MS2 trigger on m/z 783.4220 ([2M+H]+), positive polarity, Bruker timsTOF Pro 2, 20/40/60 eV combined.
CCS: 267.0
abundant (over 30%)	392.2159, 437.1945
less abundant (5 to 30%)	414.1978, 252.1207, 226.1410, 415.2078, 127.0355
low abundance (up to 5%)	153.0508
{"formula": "C21H27F2N3O2", "precursor_ion": "C42H55F4N6O4+", "fragments": "127.0355 C7H5F2+", "smiles": "Cc1noc(C)c1CCNC(=O)N1CCC(CCc2ccc(F)cc2F)CC1"}
